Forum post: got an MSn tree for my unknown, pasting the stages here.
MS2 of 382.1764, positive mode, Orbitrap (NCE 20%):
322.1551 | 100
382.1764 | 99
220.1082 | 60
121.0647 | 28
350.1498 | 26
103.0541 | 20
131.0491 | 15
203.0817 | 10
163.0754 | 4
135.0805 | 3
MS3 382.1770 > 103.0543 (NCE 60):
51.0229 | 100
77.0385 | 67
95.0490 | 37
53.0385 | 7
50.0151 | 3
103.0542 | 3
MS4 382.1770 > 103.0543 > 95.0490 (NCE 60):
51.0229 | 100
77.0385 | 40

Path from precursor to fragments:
C21H24N3O4+ -(C13H17N3O4)-> C8H7+
Adduct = [M+H]+
Formula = C21H23N3O4
Smiles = COC(=O)C(Cc1ccccc1)NC(=O)c1cc(C(C)C)nc2onc(C)c12
Name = EiM08-20111
